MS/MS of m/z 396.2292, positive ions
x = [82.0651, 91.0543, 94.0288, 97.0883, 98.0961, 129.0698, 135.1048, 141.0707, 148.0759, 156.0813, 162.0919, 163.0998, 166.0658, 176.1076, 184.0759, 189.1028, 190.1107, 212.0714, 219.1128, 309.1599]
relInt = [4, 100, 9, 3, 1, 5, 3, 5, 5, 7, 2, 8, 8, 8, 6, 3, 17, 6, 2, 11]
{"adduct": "[M+H]+", "formula": "C23H29N3O3", "precursor_ion": "C23H30N3O3+", "neutral_losses": "C4H9NO (morpholine) to 309.1599", "rdbe": "11", "smiles": "O=C(c1ccnc(OCc2ccccc2)c1)N1CCCCC1CN1CCOCC1", "instrument": "Bruker timsTOF Pro 2", "collision_energy": "60 eV", "ccs": "205.9"}
